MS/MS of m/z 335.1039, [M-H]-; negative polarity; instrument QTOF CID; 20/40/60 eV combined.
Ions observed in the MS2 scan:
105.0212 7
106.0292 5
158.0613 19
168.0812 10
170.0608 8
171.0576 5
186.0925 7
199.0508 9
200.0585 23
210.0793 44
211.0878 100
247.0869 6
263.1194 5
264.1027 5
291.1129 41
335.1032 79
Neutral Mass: 336.1110
Precursor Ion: C19H15N2O4-
Fragments: 291.1129 C18H15N2O2-, 211.0878 C13H11N2O-, 200.0585 C11H8N2O2-
Neutral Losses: CO2 (carbon dioxide) to 291.1129
Formula: C19H16N2O4
Rdbe: 13
Groups: carboxylic acid; amide; benzene ring; pyridine; furan
Smiles: O=C(O)c1cccc(C(=O)N(Cc2ccccc2)Cc2ccco2)n1
